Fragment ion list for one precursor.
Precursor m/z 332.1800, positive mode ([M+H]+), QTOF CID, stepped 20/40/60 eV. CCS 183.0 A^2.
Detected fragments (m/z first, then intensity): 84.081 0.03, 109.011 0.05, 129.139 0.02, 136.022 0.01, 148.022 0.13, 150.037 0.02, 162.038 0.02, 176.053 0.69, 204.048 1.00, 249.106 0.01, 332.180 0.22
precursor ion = C18H26N3OS+
fragments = 204.048 C11H10NOS+; 176.053 C10H10NS+; 148.022 C8H6NS+
formula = C18H25N3OS
rdbe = 8
groups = amide, tertiary amine, benzene ring, piperidine, thiazole
smiles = CN(C)C1CCN(C(=O)CCCc2nc3ccccc3s2)CC1
